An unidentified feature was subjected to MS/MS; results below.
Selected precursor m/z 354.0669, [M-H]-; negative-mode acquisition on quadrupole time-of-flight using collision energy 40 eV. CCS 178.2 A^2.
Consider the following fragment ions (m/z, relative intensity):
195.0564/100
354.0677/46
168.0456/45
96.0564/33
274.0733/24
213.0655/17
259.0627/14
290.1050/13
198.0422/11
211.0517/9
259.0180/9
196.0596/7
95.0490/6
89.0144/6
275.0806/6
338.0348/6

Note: [M-H]- assumed; M = 354.0669 + 1.0073 = 355.0742 Da.
112 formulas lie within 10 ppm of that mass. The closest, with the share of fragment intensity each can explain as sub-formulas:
C9H18F4N3O3PS -0.2 ppm, 98%
C16H13N5O3S +0.7 ppm, 100%
C8H14F5N5O3S +1.2 ppm, 98%
C9H19ClN7O2PS -1.5 ppm, 96%
C13H14FN5O4S -2.5 ppm, 100%
Rather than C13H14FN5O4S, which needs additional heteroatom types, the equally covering C16H13N5O3S is selected (+0.7 ppm, RDBE 13).
Explained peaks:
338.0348 C15H8N5O3S-, loss of CH4
259.0180 C12H7N2O3S-, loss of C4H5N3
195.0564 C12H7N2O-, loss of C4H5N3O2S
96.0564 C4H6N3-, loss of C12H6N2O3S
89.0144 C5HN2-, loss of C11H11N3O3S
Fragment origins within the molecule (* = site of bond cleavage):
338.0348 *n1nccc1NS(=O)(=O)c1cnc2onc(-c3ccccc3)c2c1
259.0180 *S(=O)(=O)c1cnc2onc(-c3ccccc3)c2c1
195.0564 *c1cnc2onc(-c3ccccc3)c2c1
96.0564 *Nc1ccnn1C
The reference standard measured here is N-(1-methyl-1H-pyrazol-5-yl)-3-phenyl-[1,2]oxazolo[5,4-b]pyridine-5-sulfonamide, C16H13N5O3S, Cn1nccc1NS(=O)(=O)c1cnc2onc(-c3ccccc3)c2c1.
